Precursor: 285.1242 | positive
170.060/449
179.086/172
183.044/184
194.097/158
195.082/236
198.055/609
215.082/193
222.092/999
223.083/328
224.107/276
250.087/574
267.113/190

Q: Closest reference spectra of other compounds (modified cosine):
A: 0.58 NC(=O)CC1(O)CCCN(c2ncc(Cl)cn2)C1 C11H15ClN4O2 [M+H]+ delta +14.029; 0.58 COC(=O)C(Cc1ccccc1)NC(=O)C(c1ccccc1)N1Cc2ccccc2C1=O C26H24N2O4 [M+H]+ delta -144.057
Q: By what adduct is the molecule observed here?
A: [M+H]+
Q: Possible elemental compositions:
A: C13H23ClF2S (-2.8 ppm), C16H16N2O3 (+2.9 ppm), C12H20F3O2P (+5.7 ppm), C11H25ClN2S2 (+7.6 ppm), C11H14F2N6O (-9.8 ppm); 31 CHNOPSFCl formulas within 10 ppm
Q: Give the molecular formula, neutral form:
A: C16H16N2O3
Q: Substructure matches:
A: amide, alcohol, benzene ring
Q: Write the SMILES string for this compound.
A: c12ccccc1CCc1c(C(=O)NC3CCC3O)noc1-2
Q: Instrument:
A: Bruker timsTOF Pro 2
Q: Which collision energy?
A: 20 eV
